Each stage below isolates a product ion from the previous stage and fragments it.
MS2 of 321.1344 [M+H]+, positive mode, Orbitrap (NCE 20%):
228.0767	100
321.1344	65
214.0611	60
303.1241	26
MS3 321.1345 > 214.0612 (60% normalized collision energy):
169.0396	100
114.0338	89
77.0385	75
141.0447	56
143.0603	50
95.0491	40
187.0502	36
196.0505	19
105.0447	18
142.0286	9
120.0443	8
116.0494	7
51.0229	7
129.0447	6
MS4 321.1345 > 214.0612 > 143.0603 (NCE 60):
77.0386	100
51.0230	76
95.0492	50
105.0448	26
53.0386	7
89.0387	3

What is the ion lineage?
C18H17N4O2+ -(C7H9N)-> C11H8N3O2+
Q: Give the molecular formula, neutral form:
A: C18H16N4O2
Q: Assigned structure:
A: c1(NC(=O)c2nc[nH]c2C(=O)Nc2ccc(C)cc2)ccccc1
